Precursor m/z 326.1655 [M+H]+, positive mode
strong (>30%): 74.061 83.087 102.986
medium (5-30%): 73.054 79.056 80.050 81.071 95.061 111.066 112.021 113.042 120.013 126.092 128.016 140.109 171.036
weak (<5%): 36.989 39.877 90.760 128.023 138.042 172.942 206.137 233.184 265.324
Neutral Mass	325.1572
Formula	C14H23N5O2S
Groups	amide
Smiles	CC(C(=O)NC1CCCCC1)S(=O)Cc1nnnn1C1CC1
Instrument	Bruker timsTOF Pro 2
Collision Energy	60 eV
Ccs	251.3
